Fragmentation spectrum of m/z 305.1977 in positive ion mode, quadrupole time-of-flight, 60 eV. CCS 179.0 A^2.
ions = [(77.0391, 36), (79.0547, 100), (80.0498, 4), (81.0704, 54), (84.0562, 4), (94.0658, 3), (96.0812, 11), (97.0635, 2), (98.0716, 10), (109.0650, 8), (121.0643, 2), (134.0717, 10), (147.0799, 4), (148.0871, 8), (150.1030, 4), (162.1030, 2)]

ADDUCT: [M+H]+
FORMULA: C16H24N4O2
PRECURSOR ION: C16H25N4O2+
FRAGMENTS: 98.0716 C4H8N3+, 96.0812 C6H10N+, 81.0704 C6H9+, 79.0547 C6H7+, 77.0391 C6H5+
SMILES: Cn1cnnc1CC1(O)CCCN(C(=O)C#CC(C)(C)C)C1
NAME: 1-{3-hydroxy-3-[(4-methyl-4H-1,2,4-triazol-3-yl)methyl]piperidin-1-yl}-4,4-dimethylpent-2-yn-1-one
